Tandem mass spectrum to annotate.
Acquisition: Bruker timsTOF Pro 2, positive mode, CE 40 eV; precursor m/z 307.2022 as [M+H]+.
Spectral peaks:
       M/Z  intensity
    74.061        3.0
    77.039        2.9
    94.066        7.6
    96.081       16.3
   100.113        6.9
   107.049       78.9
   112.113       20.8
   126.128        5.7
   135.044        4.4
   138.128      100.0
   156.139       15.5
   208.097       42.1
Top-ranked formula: C17H26N2O3
Identify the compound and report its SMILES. CC1CCN(CC(O)CNC(=O)Cc2cccc(O)c2)CC1
So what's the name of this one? N-[2-hydroxy-3-(4-methylpiperidin-1-yl)propyl]-2-(3-hydroxyphenyl)acetamide
